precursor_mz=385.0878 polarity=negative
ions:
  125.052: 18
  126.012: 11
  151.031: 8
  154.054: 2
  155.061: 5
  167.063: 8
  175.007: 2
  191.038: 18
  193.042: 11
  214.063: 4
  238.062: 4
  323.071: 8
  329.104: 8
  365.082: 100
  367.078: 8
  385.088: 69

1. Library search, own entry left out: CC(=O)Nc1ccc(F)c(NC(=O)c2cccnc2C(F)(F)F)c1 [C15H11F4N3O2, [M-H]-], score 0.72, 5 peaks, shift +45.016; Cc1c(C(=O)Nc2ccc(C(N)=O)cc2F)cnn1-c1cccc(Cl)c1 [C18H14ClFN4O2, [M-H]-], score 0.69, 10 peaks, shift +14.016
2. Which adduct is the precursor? [M-H]-
3. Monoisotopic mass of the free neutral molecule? 386.0946
4. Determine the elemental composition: C19H16ClFN4O2
5. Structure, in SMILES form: CC(=O)Nc1ccc(F)c(NC(=O)c2cnn(-c3ccccc3Cl)c2C)c1
6. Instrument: Bruker timsTOF Pro 2
7. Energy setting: 20/40/60 eV combined
8. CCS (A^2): 197.2
